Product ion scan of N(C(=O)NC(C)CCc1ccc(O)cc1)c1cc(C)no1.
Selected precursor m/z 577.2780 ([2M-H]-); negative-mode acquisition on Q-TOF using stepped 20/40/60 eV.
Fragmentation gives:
strong (>30%): 288.1363 [C15H18N3O3-]
medium (5-30%): 97.0407 [C4H5N2O-]
weak (<5%): 164.1174 164.1066 [C10H14NO-] 119.0527
Collision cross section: 225.9
